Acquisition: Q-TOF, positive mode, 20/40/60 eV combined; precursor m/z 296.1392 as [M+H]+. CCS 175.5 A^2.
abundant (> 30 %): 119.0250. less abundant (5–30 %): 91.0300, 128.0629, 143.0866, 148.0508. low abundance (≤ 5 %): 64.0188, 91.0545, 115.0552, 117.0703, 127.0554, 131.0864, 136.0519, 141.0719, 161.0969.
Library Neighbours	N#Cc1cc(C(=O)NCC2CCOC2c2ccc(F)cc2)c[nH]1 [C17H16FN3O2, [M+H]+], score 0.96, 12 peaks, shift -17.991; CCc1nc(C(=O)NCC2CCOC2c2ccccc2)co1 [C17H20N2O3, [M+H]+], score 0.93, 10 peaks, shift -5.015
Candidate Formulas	C17H17N3O2 (-0.5 ppm), C14H18FN3O3 (-4.4 ppm), C15H22NO3P (-6.1 ppm), C11H22ClN3O4 (+6.9 ppm); 24 CHNOPSFCl formulas within 10 ppm
Formula	C17H17N3O2
Smiles	N#Cc1cc(C(=O)NCC2CCOC2c2ccccc2)c[nH]1
